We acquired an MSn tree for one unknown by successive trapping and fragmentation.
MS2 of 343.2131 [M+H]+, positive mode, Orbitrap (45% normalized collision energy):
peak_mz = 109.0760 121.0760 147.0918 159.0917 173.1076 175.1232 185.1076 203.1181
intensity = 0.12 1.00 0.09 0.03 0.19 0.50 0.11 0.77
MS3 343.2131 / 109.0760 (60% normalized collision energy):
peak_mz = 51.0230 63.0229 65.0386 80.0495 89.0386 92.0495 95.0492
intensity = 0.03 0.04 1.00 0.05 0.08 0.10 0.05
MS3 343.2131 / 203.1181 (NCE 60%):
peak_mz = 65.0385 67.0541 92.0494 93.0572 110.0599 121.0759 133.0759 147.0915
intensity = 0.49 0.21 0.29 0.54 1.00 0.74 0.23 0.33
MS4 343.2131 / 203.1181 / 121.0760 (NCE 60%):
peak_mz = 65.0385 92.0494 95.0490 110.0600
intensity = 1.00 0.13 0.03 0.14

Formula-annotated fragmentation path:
C19H27N4O2+, minus C13H18N2O2 gives C6H9N2+
C19H27N4O2+, minus C7H12N2O gives C12H15N2O+, minus C5H6O gives C7H9N2+
FORMULA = C19H26N4O2
SMILES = C1CN(c2ccc(C)cn2)CCC1C(=O)N1CCN(C2CC2)C(=O)C1
